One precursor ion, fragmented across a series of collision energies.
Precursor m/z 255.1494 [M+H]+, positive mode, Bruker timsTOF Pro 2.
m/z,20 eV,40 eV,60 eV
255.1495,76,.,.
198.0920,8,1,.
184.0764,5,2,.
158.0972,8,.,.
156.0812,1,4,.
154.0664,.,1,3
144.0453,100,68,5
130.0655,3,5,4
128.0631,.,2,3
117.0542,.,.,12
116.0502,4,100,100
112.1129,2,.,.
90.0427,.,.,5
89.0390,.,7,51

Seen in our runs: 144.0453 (C9H6NO+) tops the low-energy scan, 116.0502 (C8H6N+) tops the high-energy scan.
{"fragments": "144.0453 C9H6NO+; 116.0502 C8H6N+", "formula": "C16H18N2O", "smiles": "O=C(c1cccc2cc[nH]c12)N(CC1CC1)C1CC1"}
